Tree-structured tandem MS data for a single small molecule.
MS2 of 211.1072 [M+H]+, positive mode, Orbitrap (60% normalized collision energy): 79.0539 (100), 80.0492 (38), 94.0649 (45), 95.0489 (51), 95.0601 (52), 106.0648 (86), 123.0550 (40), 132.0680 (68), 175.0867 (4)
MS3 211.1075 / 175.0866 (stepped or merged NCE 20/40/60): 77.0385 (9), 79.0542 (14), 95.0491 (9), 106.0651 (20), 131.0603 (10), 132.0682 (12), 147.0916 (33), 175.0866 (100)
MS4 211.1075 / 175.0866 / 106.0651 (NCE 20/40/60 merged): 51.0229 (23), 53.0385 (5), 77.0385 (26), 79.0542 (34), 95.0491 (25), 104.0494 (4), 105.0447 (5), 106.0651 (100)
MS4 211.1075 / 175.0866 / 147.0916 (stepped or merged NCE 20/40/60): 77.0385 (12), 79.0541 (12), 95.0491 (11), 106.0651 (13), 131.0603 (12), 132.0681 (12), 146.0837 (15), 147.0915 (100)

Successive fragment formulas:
C10H15N2O3+, minus H4O2 gives C10H11N2O+, minus C3H3NO gives C7H8N+
C10H15N2O3+, minus H4O2 gives C10H11N2O+, minus CO gives C9H11N2+
formula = C10H14N2O3
name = 1-methyl-3-(oxan-4-yl)-1H-pyrazole-4-carboxylic acid
smiles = OC(=O)c1cn(C)nc1C1CCOCC1
